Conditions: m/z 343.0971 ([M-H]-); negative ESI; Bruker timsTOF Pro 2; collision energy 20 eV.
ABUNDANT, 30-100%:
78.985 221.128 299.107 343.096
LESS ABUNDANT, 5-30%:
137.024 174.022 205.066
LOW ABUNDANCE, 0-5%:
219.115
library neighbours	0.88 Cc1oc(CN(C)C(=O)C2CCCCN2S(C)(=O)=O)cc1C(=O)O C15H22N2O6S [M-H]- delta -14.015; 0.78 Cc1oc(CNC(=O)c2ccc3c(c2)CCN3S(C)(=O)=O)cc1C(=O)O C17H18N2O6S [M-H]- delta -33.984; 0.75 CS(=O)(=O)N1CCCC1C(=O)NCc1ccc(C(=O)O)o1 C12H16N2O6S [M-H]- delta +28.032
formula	C14H20N2O6S
fragments	299.107 C13H19N2O4S-, 221.128 C12H17N2O2-, 205.066 C7H13N2O3S-, 174.022 C6H8NO3S-, 137.024 C7H5O3-, 78.985 CH3O2S-
smiles	Cc1oc(CN(C)C(=O)C2CCCN2S(C)(=O)=O)cc1C(=O)O
name	5-{[1-(1-methanesulfonylpyrrolidin-2-yl)-N-methylformamido]methyl}-2-methylfuran-3-carboxylic acid
